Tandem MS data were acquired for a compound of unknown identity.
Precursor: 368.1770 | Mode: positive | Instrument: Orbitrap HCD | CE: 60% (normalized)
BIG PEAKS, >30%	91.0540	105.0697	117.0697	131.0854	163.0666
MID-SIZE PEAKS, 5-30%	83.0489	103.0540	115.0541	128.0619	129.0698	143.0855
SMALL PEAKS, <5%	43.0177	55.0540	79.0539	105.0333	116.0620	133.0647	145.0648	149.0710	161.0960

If [M+H]+ is correct, the neutral compound is 368.1770 - 1.0073 = 367.1697 Da.
Of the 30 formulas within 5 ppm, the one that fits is C21H22FN3O2 (+0.3 ppm, RDBE 12).
Taking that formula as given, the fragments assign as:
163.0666 C9H8FN2+, loss of C12H15NO2
131.0854 C10H11+, loss of C11H12FN3O2
117.0697 C9H9+, loss of C12H14FN3O2
105.0697 C8H9+, loss of C13H14FN3O2
91.0540 C7H7+, loss of C14H16FN3O2
So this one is N-[(5-fluoro-1-methyl-1H-1,3-benzodiazol-2-yl)methyl]-4-phenyloxane-4-carboxamide, C21H22FN3O2, with SMILES Cn1c(CNC(=O)C2(c3ccccc3)CCOCC2)nc2cc(F)ccc21.
Isomeric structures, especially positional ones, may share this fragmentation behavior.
